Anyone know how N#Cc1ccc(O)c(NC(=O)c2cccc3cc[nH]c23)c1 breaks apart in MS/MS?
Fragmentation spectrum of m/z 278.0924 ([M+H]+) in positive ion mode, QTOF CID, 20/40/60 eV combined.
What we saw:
moz:89.0386, h:23
moz:91.0547, h:3
moz:105.0454, h:5, annotation:C6H5N2+
moz:116.0498, h:83, annotation:C8H6N+
moz:118.0651, h:6, annotation:C8H8N+
moz:144.0449, h:100, annotation:C9H6NO+
